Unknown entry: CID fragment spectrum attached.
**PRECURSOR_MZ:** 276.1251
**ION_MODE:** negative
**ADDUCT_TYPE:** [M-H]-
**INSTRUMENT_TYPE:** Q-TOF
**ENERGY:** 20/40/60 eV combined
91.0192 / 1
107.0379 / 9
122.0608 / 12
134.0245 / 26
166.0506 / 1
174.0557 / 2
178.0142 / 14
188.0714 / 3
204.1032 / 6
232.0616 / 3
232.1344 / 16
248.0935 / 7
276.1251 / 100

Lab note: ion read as [M-H]-, so M = 276.1251 + 1.0073 = 277.1324 Da.
Entry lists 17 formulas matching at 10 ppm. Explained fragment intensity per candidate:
C8H19N7O2S +1.0 ppm, 74%
C15H19NO4 +3.5 ppm, 100%
C10H20ClN5O2 +6.6 ppm, 73%
C9H20N5O3P +7.2 ppm, 74%
C8H16FN7O3 +9.1 ppm, 74%
Consensus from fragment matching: C15H19NO4 (+3.5 ppm error, RDBE 7).
Major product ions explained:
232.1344 C14H18NO2-, loss of carbon dioxide (CO2)
178.0142 C8H4NO4-, loss of C7H14
134.0245 C7H4NO2-, loss of C8H14O2
122.0608 C7H8NO-, loss of C8H10O3
107.0379 C6H5NO-, loss of C9H13O3
This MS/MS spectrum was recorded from CCC1(C(=O)Nc2ccc(C(=O)O)c(OC)c2)CCC1, which has the formula C15H19NO4.
Remember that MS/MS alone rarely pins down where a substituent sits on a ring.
